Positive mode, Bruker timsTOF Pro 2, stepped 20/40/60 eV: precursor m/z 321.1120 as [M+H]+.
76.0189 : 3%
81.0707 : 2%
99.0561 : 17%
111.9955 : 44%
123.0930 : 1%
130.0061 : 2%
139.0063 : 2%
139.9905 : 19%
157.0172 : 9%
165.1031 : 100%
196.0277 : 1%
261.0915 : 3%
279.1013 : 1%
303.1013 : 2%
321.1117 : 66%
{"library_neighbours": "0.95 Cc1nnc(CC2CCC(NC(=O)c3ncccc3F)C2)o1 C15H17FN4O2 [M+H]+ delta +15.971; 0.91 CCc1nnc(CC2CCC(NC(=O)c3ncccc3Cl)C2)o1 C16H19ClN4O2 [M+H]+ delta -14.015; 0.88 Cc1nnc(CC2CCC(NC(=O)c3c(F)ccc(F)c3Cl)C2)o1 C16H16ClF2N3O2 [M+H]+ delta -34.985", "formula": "C15H17ClN4O2", "fragments": "165.1031 C9H13N2O+, 139.9905 C6H3ClNO+, 111.9955 C5H3ClN+", "smiles": "Cc1nnc(CC2CCC(NC(=O)c3ncccc3Cl)C2)o1", "name": "3-chloro-N-[(1S,3R)-3-[(5-methyl-1,3,4-oxadiazol-2-yl)methyl]cyclopentyl]pyridine-2-carboxamide"}
